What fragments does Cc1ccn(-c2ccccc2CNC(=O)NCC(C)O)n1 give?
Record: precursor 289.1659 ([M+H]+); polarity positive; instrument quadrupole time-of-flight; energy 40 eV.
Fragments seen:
**+++ (> 30 %)** 171.092 [C11H11N2+]
**++ (5–30 %)** 118.066 [C8H8N+]; 130.066; 144.081; 154.065 [C11H8N+]; 156.069 [C10H8N2+]
**+ (≤ 5 %)** 103.055; 127.054; 143.074; 170.084 [C11H10N2+]
